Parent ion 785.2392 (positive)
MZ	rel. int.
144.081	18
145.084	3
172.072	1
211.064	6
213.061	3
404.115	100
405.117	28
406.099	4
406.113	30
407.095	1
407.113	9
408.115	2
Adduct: [2M+Na]+
Formula: C21H20ClN3O2
Fragments: 144.081 C10H10N+
Groups: amide; lactam; benzene ring; indole; aryl chloride
Smiles: Cc1ccc2c(CC(=O)NC3CCN(c4ccc(Cl)cc4)C3=O)c[nH]c2c1
Instrument: Bruker timsTOF Pro 2
Collision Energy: 60 eV
Ccs: 273.1
